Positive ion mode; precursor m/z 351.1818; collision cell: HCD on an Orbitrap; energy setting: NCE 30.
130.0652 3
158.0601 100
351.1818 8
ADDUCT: [M+H]+
FORMULA: C20H22N4O2
FRAGMENTS: 158.0601 C10H8NO+
SMILES: Cc1cc2ccc(C(=O)NCc3cccc(N4CCOCC4)n3)cn2c1
